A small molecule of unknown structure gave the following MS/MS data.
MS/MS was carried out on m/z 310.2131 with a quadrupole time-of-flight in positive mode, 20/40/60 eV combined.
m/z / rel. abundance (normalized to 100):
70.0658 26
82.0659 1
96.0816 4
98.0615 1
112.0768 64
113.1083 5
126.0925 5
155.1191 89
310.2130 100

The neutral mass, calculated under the [M+H]+ assumption, is 310.2131 - 1.0073 = 309.2058 Da.
Formula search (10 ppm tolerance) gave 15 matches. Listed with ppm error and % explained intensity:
C9H27N9OS -0.3 ppm, 99%
C16H27N3O3 +1.9 ppm, 99%
C10H28N7O2P +5.2 ppm, 99%
Tied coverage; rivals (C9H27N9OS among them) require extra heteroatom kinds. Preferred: C16H27N3O3, +1.9 ppm, RDBE 5.
Breaking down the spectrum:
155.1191 C8H15N2O+, loss of C8H13NO2
126.0925 C7H12NO+, loss of C9H16N2O2
113.1083 C6H13N2+, loss of C10H15NO3
112.0768 C6H10NO+, loss of C10H18N2O2
70.0658 C4H8N+, loss of C12H20N2O3
Structural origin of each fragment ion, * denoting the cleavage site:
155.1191 *CN1CCC(NC(C)=O)CC1
126.0925 *N1CCOCC1C1CC1
113.1083 *CN1CCC(N*)CC1
Best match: N-{1-[2-(3-cyclopropylmorpholin-4-yl)-2-oxoethyl]piperidin-4-yl}acetamide (C16H27N3O3), SMILES N1(CC(=O)N2CCOCC2C2CC2)CCC(NC(C)=O)CC1
